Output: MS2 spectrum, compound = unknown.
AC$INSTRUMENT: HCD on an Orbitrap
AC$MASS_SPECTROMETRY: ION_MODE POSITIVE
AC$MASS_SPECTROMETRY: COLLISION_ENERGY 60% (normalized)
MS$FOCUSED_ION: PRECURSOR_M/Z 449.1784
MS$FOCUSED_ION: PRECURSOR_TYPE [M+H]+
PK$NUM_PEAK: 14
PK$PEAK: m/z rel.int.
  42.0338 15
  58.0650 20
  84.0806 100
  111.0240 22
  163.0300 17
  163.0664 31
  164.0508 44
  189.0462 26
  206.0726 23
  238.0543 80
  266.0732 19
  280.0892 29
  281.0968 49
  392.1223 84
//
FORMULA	C25H22F2N4O2
RDBE	16
SMILES	C1CN(c2nc3c(F)cccc3c(=O)n2-c2ccc(Oc3ccc(F)cc3)cc2)CCN1C
